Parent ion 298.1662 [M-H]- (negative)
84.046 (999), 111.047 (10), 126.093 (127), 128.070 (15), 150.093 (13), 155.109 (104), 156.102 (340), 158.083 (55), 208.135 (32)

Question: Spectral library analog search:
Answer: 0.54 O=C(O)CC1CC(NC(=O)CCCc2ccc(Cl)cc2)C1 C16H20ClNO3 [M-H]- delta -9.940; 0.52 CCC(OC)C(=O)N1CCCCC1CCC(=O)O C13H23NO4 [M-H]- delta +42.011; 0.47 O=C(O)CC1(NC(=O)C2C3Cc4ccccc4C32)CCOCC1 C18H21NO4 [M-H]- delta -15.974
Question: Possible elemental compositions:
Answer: C15H25NO5 (+0.7 ppm), C8H25N7O3S (-1.6 ppm), C12H26FNO6 (-3.1 ppm), C13H24F3NO3 (+8.9 ppm); 18 CHNOPSFCl formulas within 10 ppm
Question: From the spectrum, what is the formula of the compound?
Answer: C15H25NO5
Question: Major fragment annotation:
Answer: 158.083 C7H12NO3-; 126.093 C7H12NO-; 84.046 C4H6NO-
Question: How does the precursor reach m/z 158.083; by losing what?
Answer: C8H12O2
Question: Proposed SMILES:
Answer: CC(C)C1OCCC1C(=O)NC1(CC(=O)O)CCOCC1
Question: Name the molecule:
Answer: 2-{4-[2-(propan-2-yl)oxolane-3-amido]oxan-4-yl}acetic acid
Question: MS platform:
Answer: Bruker timsTOF Pro 2
Question: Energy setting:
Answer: 60 eV
Question: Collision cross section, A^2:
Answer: 174.0
